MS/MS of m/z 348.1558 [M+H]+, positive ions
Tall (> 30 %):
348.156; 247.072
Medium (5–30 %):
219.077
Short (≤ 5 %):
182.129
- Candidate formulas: C17H21N3O5 (+1.2 ppm), C16H22N5O2P (-7.5 ppm), C21H21N3S (+8.4 ppm); 61 CHNOPSFCl formulas within 10 ppm
- What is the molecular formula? C17H21N3O5
- Detected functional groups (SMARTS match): amide; methoxy; benzene ring; pyrimidine
- What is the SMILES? COc1cc2ncn(CC(=O)NCC3CCCO3)c(=O)c2cc1OC
- Instrument: Bruker timsTOF Pro 2
- Energy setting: 20 eV
- Collision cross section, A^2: 190.1
